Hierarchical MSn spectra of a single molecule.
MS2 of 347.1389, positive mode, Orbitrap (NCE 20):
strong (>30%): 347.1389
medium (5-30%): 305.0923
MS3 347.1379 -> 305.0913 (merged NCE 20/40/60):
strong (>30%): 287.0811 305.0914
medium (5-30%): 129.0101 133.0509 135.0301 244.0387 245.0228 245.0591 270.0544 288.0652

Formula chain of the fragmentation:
C16H20ClN6O+ -(C3H6)-> C13H14ClN6O+
{"adduct": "[M+H]+", "formula": "C16H19ClN6O", "class": "Organoheterocyclic compounds > Imidazopyrimidines > Purines and purine derivatives", "smiles": "CC(C)n1cnc2c(Nc3cccc(Cl)c3)nc(NCCO)nc21"}
